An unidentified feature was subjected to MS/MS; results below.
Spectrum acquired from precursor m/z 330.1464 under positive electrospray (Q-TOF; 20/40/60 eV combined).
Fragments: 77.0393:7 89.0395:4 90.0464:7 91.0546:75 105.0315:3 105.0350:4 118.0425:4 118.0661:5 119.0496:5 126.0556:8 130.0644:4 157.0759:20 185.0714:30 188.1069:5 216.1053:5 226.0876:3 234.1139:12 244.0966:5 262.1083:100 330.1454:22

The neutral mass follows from [M+H]+ as 330.1464 - 1.0073 = 329.1391 Da.
How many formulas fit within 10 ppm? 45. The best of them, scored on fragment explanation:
C18H15N7 +0.7 ppm, 84%
C10H19N9O2S +2.7 ppm, 86%
C17H19N3O4 +4.8 ppm, 99%
C11H20N7O3P +7.9 ppm, 97%
C17H19N3O4 was retained as the molecular formula: +4.8 ppm, RDBE 10, best fragment agreement.
Main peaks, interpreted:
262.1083 C14H16NO4+, loss of C3H4N2
234.1139 C13H16NO3+, loss of C4H4N2O
185.0714 C11H9N2O+, loss of C6H11NO3
157.0759 C10H9N2+, loss of C7H11NO4
91.0546 C7H7+, loss of C10H13N3O4; benzyl/tropylium
For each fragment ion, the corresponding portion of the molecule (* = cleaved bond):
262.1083 *Cc1ccc(C(=O)N2CCC(O)(C(=O)O)CC2)cc1
185.0714 *C(=O)c1ccc(Cn2cccn2)cc1
157.0759 *c1ccc(Cn2cccn2)cc1
91.0546 *Cc1ccc(*)cc1
Spectrum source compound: O=C(c1ccc(Cn2cccn2)cc1)N1CCC(O)(C(=O)O)CC1, C17H19N3O4.
